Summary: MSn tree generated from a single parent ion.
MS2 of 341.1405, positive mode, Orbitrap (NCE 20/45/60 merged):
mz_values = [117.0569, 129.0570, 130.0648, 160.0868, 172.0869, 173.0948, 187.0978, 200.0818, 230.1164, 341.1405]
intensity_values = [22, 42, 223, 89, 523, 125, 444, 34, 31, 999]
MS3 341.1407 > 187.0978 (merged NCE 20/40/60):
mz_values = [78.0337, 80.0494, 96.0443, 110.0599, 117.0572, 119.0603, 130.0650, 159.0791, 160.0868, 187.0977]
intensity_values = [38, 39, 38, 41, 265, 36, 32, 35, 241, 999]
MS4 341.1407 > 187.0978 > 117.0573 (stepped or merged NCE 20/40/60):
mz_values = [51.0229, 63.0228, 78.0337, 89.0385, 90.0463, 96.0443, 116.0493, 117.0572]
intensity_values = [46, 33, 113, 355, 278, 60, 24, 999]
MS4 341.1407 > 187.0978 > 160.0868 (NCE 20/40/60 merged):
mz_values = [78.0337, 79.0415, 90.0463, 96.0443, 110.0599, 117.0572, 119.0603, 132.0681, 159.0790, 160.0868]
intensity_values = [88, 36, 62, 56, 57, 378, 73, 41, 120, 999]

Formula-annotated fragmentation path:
C18H18FN4O2+ -(C8H7FO2)-> C10H11N4+ -(C2H4N3)-> C8H7N+
C18H18FN4O2+ -(C8H7FO2)-> C10H11N4+ -(CHN)-> C9H10N3+
- Precursor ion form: [M+H]+
- What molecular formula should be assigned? C18H17FN4O2
- Output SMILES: Cn1nc(-c2ccccn2)cc1CNC(=O)COc1ccccc1F
